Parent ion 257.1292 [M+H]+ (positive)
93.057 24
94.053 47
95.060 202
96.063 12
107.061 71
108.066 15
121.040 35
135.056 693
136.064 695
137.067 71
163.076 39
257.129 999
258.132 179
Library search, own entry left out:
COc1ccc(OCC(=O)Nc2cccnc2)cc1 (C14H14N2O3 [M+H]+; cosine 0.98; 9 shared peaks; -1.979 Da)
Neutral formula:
C15H16N2O2
Formula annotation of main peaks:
163.076 C10H11O2+, 136.064 C7H8N2O+, 135.056 C7H7N2O+, 121.040 C6H5N2O+, 107.061 C6H7N2+, 95.060 C5H7N2+, 94.053 C5H6N2+
Equivalents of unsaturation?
9
Structure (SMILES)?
c1c(C)ccc(OCC(=O)Nc2cccnc2)c1C
What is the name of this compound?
2-(2,4-dimethylphenoxy)-N-(pyridin-3-yl)acetamide
Instrument:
Bruker timsTOF Pro 2
Which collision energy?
20 eV
CCS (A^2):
167.6
